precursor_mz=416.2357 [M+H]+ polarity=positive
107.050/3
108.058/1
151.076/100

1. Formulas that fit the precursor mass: C23H30FN3O3 (+3.1 ppm), C18H36F2NO5P (-3.6 ppm), C16H33N9S2 (-3.9 ppm), C22H38ClNO2S (-6.6 ppm); 79 CHNOPSFCl formulas within 10 ppm
2. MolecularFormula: C23H30FN3O3
3. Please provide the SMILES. COc1ccc(CN(C)CCC(=O)N2CCN(c3ccc(F)cc3)CC2)cc1OC
4. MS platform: Bruker timsTOF Pro 2
5. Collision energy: 40 eV
6. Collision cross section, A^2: 203.7
